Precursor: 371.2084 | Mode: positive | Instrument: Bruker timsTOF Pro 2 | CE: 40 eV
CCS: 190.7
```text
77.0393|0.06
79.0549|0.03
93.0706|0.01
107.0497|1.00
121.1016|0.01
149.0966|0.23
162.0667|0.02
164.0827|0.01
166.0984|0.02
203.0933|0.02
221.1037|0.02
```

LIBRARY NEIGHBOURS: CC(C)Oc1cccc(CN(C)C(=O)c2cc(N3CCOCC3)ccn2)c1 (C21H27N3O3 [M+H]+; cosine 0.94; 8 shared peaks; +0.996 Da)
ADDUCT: [M+H]+
FORMULA: C20H26N4O3
GROUPS: amide, benzene ring, morpholine, pyrimidine
SMILES: O(c1cccc(CN(C)C(=O)c2ccnc(N3CCOCC3)n2)c1)C(C)C
